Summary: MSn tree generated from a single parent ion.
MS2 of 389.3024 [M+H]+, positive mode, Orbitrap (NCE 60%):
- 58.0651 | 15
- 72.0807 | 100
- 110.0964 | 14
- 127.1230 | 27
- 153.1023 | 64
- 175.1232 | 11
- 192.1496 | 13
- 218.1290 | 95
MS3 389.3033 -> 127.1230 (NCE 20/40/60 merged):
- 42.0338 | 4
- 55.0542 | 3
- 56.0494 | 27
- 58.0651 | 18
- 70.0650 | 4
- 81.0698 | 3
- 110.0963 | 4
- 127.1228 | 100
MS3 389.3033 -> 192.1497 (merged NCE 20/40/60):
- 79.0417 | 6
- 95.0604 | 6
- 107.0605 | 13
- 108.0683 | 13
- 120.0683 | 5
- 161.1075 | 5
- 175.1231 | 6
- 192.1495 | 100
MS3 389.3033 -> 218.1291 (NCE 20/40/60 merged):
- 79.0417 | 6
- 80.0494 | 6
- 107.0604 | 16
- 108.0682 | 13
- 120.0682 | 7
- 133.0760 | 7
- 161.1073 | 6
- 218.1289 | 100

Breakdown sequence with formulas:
C21H37N6O+ -(C14H22N4O)-> C7H15N2+
C21H37N6O+ -(C10H19N3O)-> C11H18N3+
C21H37N6O+ -(C9H21N3)-> C12H16N3O+
Formula: C21H36N6O
Smiles: CN(C)CCN1CCC(NC(=O)NCC2CCN(c3ccncc3)CC2)CC1
